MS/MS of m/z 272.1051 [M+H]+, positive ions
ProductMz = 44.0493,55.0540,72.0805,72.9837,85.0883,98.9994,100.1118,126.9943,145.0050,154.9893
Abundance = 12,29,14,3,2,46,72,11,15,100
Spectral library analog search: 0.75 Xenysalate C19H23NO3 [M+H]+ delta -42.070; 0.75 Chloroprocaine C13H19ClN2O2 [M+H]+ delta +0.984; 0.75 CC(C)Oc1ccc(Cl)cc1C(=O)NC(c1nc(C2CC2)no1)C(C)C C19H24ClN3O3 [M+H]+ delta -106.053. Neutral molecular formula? C13H18ClNO3. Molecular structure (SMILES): CCN(CC(C)(C)O)C(=O)c1cc(Cl)ccc1O. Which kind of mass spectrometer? Orbitrap ID-X. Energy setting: 60% (normalized).
